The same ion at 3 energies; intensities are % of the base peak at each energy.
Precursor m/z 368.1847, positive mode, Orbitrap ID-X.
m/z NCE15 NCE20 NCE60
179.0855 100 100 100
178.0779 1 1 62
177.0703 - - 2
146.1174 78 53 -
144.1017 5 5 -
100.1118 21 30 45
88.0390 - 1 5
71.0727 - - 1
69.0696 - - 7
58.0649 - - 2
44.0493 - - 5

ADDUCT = [M+H]+
FRAGMENTS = 179.0855 C14H11+, 178.0779 C14H10+, 146.1174 C7H16NO2+, 100.1118 C6H14N+
FORMULA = C22H25NO4
CLASS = Carboxylic acids and derivatives / Amino acids, peptides, and analogues
SMILES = CCC(C)C(C(=O)O)N(C)C(=O)OCC1c2ccccc2-c2ccccc21
NAME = Fmoc-N-Me-Ile-OH
